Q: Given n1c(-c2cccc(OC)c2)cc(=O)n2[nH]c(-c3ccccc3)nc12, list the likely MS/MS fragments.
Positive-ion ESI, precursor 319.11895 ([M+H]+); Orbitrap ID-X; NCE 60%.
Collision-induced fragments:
{"mass": [95.04892,116.04932,133.06474,134.05992,144.05556,145.03950,176.07072,187.06163,234.08997,262.08478,277.10898], "h": [10,19,16,5,22,6,11,7,11,7,100], "ann": ["C6H7O+","","","","","","","","","","C16H13N4O+"]}
